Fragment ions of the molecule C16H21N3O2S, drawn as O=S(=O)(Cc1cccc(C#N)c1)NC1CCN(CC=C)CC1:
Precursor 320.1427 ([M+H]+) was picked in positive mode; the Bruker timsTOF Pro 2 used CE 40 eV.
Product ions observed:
ProductMz|rel. int. [%]
82.0659|29.6
89.0393|9.7
96.0815|36.2
108.0816|12.7
116.0504|100.0
122.0972|21.4
123.1049|15.6
124.1129|93.4
